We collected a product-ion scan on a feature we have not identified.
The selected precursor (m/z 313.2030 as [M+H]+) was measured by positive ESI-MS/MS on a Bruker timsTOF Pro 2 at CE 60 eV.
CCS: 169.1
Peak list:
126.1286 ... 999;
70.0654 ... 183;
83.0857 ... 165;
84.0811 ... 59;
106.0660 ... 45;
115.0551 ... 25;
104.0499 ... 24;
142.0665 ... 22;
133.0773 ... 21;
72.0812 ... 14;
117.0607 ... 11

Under [M+H]+, neutral M equals 313.2030 - 1.0073 = 312.1957 Da.
Mass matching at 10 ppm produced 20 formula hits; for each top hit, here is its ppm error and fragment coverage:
C15H25FN4O2 -1.4 ppm, 86%
C18H24N4O +2.3 ppm, 89%
C16H29N2O2P -3.0 ppm, 86%
C11H21FN10 +7.2 ppm, 87%
Spectrum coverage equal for C18H24N4O and C11H21FN10. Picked C18H24N4O, +2.3 ppm, RDBE 9.
Here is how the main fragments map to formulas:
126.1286 C8H16N+, loss of C10H9N3O
106.0660 C7H8N+, loss of C11H17N3O
84.0811 C5H10N+, loss of C13H15N3O
83.0857 C6H11+, loss of C12H14N4O
70.0654 C4H8N+, loss of C14H17N3O; pyrrolinium (proline/pyrrolidine immonium)
Observed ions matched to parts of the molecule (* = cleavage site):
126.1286 *C(C)N1C(C)CCC1C
83.0857 *C(C)CCC(*)C
The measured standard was 2-(2,5-dimethylpyrrolidin-1-yl)-N-(3-phenyl-1H-pyrazol-4-yl)propanamide (C18H24N4O), SMILES CC1CCC(C)N1C(C)C(=O)Nc1c[nH]nc1-c1ccccc1.
